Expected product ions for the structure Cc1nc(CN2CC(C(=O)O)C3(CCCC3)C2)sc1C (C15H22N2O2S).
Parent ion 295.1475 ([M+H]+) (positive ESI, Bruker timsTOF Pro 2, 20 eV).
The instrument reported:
Ion m/z	relative abundance
126.0375	0.53
170.1179	0.15
182.1180	0.81
277.1375	0.04
295.1483	1.00
